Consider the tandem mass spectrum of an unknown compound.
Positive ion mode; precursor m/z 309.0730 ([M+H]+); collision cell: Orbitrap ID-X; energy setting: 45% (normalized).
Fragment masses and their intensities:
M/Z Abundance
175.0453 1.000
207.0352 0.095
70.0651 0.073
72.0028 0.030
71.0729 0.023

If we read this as [M+H]+, the neutral should be 309.0730 - 1.0073 = 308.0657 Da.
Of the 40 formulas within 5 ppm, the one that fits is C14H16N2O2S2 (+1.3 ppm, RDBE 8).
Working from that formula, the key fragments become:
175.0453 C10H9NS+, loss of C4H8NO2S
70.0651 C4H8N+, loss of C10H9NO2S2
Annotation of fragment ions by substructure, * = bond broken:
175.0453 *c1ccc(-c2nc(C)cs2)cc1
70.0651 *NC1(C)CC1
So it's Cc1csc(-c2ccc(S(=O)(=O)NC3(C)CC3)cc2)n1, which fits C14H16N2O2S2.
